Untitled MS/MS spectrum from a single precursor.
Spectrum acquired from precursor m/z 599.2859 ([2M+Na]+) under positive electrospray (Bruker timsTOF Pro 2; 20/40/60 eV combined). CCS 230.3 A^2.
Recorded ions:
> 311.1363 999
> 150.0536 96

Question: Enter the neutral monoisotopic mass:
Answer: 288.1474
Question: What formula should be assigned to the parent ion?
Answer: C32H40N4NaO6+
Question: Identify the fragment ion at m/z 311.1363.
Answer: C16H20N2NaO3+
Question: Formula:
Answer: C16H20N2O3
Question: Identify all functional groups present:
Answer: carboxylic acid; amide; tertiary amine; benzene ring; pyrrolidine
Question: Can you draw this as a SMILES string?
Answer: C1(C)Cc2ccccc2N1C(=O)CN1CCCC1C(=O)O
